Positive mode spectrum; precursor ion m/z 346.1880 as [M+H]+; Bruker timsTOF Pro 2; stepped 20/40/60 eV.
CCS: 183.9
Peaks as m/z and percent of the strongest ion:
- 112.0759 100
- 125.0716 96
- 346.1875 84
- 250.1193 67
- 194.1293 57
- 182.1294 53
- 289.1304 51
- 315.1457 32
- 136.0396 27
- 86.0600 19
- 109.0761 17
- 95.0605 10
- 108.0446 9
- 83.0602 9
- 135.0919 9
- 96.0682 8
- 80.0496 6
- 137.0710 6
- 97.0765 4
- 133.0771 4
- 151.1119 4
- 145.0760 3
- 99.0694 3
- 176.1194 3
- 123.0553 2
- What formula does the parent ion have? C17H24N5O3+
- MS2 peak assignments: 250.1193 C12H16N3O3+; 125.0716 C6H9N2O+; 112.0759 C6H10NO+
- The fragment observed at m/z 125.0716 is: C6H9N2O+
- From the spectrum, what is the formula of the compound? C17H23N5O3
- 2D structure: CN1CCOC(CNC(=O)c2conc2C2CC2)C1c1ccnn1C
